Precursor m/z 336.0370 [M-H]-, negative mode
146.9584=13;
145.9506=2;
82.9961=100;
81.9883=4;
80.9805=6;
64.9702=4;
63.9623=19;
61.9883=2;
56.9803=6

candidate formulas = C15H15NO4S2 (+0.1 ppm), C9H14F3NO7S (-0.1 ppm), C15H7N5O5 (-1.3 ppm), C7H15Cl2F2N7S (-3.6 ppm), C10H15F4NO3S2 (+3.9 ppm); 50 CHNOPSFCl formulas within 5 ppm
formula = C15H15NO4S2
fragments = 146.9584 C4H3O2S2-; 82.9961 C4H3S-; 80.9805 C4HS-; 64.9702 HO2S-; 63.9623 O2S-
smiles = O=C(O)c1cc(S(=O)(=O)N(Cc2ccccc2)C2CC2)cs1
instrument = Orbitrap ID-X
collision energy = NCE 60%
